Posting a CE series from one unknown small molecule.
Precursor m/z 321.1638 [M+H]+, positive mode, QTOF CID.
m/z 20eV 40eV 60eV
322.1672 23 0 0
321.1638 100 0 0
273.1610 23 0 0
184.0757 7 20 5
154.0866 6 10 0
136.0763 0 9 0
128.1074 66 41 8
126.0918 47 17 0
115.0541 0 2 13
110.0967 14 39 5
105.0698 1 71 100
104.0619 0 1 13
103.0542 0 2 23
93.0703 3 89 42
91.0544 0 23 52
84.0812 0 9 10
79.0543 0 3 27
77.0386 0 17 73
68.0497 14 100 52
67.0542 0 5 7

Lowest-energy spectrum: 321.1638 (C17H25N2O2S+) on top. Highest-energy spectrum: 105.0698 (C8H9+) on top.
{"fragments": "273.1610 C16H21N2O2+, 184.0757 C12H10NO+, 128.1074 C7H14NO+, 126.0918 C7H12NO+, 110.0967 C7H12N+, 105.0698 C8H9+, 104.0619 C8H8+, 103.0542 C8H7+", "formula": "C17H24N2O2S", "smiles": "CSCc1cccc(CNC(=O)N2C3CCC2CC(O)C3)c1"}
